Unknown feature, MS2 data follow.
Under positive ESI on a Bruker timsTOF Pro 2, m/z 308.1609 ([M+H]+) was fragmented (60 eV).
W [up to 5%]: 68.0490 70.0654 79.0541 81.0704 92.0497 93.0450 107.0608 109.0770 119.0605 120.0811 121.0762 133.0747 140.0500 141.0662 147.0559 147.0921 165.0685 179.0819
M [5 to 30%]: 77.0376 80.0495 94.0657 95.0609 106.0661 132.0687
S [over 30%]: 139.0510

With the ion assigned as [M+H]+, the free molecule has mass 308.1609 - 1.0073 = 307.1536.
Candidate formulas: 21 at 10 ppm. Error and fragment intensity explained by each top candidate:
C15H21N3O4 +1.4 ppm, 94%
C9H22N7O3P +4.7 ppm, 90%
C13H18FN7O -6.7 ppm, 43%
C13H20F3N3O2 +9.3 ppm, 83%
Preferred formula C15H21N3O4 -- +1.4 ppm, RDBE 7, strongest fragment support.
What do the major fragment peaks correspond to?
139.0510 C6H7N2O2+, loss of C9H15NO2
132.0687 C8H8N2+, loss of C7H14NO4
95.0609 C5H7N2+, loss of C10H15NO4
94.0657 C6H8N+, loss of C9H14N2O4
80.0495 C5H6N+, loss of C10H16N2O4
Cleavage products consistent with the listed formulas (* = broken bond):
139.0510 *C(*)c1cc(C(=O)O)n(C)n1
80.0495 *C1CCCN(*)C1
Compound: Cn1nc(C2CCCN(C(=O)OCC3CC3)C2)cc1C(=O)O; Formula: C15H21N3O4
